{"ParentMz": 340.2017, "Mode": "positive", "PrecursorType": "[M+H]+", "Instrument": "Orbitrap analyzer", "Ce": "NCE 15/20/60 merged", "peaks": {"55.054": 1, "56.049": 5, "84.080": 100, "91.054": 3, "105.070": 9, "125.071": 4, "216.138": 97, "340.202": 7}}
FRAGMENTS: 216.138 C14H18NO+; 125.071 C6H9N2O+; 105.070 C8H9+; 91.054 C7H7+; 84.080 C5H10N+; 56.049 C3H6N+
FORMULA: C20H25N3O2
GROUPS: amide; benzene ring; piperidine; pyrimidine
SMILES: Cc1cc(C)nc(OC2CCCN(C(=O)CCc3ccccc3)C2)n1
